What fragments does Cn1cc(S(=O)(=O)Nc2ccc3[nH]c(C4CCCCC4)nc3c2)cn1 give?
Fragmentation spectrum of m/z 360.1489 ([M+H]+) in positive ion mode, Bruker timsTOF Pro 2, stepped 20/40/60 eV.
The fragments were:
133.0641 4
145.0715 3
146.0718 7 (C8H8N3+)
159.0794 2
160.0871 2 (C9H10N3+)
172.0874 19 (C10H10N3+)
188.1312 4 (C12H16N2+)
215.1421 100
360.1495 67 (C17H22N5O2S+)
